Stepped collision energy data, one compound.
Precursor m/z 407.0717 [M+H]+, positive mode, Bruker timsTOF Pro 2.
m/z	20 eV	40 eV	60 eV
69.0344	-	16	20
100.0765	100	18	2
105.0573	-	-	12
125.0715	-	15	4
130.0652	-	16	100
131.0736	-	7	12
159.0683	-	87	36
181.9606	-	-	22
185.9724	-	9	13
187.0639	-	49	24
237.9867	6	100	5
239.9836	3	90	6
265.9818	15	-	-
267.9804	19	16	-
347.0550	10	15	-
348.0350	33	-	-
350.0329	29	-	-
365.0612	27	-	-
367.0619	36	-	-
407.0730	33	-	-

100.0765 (C5H10NO+) is most intense at low collision energy but is overtaken by 130.0652 (C9H8N+) at high collision energy.
FRAGMENTS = 365.0612 C15H18BrN4O2+, 348.0350 C15H15BrN3O2+, 347.0550 C15H16BrN4O+, 237.9867 C10H9BrNO+, 187.0639 C9H7N4O+, 181.9606 C7H5BrN+, 159.0683 C8H7N4+, 131.0736 C9H9N+
FORMULA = C17H19BrN4O3
SMILES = CC(=O)NC(C)(C)c1noc(C2CCN(c3ccccc3Br)C2=O)n1
NAME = N-(2-{5-[1-(2-bromophenyl)-2-oxopyrrolidin-3-yl]-1,2,4-oxadiazol-3-yl}propan-2-yl)acetamide
